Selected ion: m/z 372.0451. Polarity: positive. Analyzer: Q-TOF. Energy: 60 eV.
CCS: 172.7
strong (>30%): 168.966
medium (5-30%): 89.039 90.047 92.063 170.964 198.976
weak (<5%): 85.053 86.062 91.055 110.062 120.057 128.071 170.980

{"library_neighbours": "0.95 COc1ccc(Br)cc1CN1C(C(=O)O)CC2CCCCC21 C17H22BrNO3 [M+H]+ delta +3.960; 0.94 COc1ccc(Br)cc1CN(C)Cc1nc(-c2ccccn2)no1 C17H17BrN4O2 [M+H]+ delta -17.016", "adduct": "[M+H]+", "formula": "C15H18BrNO5", "groups": "carboxylic acid, amide, methoxy, benzene ring, morpholine, aryl bromide", "smiles": "COc1ccc(Br)cc1CC(=O)N1CCOC(CC(=O)O)C1"}
